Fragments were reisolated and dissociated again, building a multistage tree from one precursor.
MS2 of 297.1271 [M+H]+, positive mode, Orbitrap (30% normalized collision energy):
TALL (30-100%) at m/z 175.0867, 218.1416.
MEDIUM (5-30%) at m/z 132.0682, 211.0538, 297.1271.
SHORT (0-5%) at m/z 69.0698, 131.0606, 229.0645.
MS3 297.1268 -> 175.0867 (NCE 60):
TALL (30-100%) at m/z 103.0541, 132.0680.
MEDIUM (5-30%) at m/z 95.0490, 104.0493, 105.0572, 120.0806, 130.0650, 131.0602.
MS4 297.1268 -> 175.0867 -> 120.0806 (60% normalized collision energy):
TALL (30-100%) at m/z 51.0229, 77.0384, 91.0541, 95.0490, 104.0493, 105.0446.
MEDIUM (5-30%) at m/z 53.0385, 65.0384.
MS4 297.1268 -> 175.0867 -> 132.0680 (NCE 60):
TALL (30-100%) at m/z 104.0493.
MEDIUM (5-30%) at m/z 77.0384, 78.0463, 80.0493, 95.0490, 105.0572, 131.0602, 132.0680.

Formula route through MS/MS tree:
C14H21N2O3S+ -(C4H10O2S)-> C10H11N2O+ -(C2HNO)-> C8H10N+
C14H21N2O3S+ -(C4H10O2S)-> C10H11N2O+ -(C2H3O)-> C8H8N2+
1. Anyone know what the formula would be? C14H20N2O3S
2. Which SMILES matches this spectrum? Cc1cccc(C2=NC(C(C)C)CO2)c1NS(C)(=O)=O
